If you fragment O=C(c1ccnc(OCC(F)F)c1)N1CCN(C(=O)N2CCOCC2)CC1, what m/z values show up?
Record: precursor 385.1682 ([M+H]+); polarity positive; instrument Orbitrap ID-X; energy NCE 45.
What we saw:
strong (>30%): 70.029 [C3H4NO+] 114.055 [C5H8NO2+] 186.036 [C8H6F2NO2+]
medium (5-30%): 42.034 [C2H4N+] 160.057 [C7H8F2NO+] 176.052
weak (<5%): 87.055 [C3H7N2O+] 106.029 [C6H4NO+] 122.024 [C6H4NO2+] 385.167 [C17H23F2N4O4+]
